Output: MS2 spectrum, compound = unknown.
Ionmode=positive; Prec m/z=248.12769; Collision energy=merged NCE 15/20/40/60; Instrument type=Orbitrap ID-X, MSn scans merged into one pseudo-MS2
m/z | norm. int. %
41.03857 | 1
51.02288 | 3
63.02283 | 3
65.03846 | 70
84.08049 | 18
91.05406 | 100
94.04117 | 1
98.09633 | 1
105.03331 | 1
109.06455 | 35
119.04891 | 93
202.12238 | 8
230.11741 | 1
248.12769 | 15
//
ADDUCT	[M+H]+
NEUTRAL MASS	247.1208
PRECURSOR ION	C14H18NO3+
FRAGMENTS	119.04891 C8H7O+, 91.05406 C7H7+, 65.03846 C5H5+
DIAGNOSTIC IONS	84.08049 = tetrahydropyridinium (piperidine type)
FORMULA	C14H17NO3
RDBE	7
GROUPS	carboxylic acid, amide, benzene ring, piperidine
SMILES	Cc1cccc(C(=O)N2CCCCC2C(=O)O)c1
NAME	1-(3-METHYLBENZOYL)PIPERIDINE-2-CARBOXYLIC ACID
